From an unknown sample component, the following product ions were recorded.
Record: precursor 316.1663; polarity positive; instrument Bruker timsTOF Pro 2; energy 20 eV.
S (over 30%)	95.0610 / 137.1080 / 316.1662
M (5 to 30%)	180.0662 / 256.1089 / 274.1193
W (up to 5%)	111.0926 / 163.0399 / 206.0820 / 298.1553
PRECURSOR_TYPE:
[M+H]+
Precursor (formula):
C17H22N3O3+
Neutral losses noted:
C3H6 (propene) to 274.1193
Formula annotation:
C17H21N3O3
Functional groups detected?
carboxylic acid; amide; benzene ring; pyrazole
2D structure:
Cc1cc(C(=O)O)cc(C(=O)NC(C)c2cnn(C(C)C)c2)c1
Compound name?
3-methyl-5-({1-[1-(propan-2-yl)-1H-pyrazol-4-yl]ethyl}carbamoyl)benzoic acid
